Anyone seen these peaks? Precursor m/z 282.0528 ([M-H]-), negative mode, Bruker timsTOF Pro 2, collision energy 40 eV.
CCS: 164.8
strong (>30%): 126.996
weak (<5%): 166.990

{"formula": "C13H14ClNO4", "fragments": "126.996 C6H4ClO-", "smiles": "O=C(O)CN(C(=O)COc1ccccc1Cl)C1CC1", "name": "2-[2-(2-chlorophenoxy)-N-cyclopropylacetamido]acetic acid"}
